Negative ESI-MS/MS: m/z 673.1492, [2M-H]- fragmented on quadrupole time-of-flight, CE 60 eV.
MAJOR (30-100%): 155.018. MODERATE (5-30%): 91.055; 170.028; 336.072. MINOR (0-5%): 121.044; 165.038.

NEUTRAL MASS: 337.0784
FORMULA: C16H16FNO4S
FRAGMENTS: 170.028 C7H8NO2S-; 155.018 C7H7O2S-; 91.055 C7H7-
RDBE: 9
NAME: 3-(4-fluorophenyl)-2-(4-methylbenzenesulfonamido)propanoic acid
SMILES: Cc1ccc(S(=O)(=O)NC(Cc2ccc(F)cc2)C(=O)O)cc1
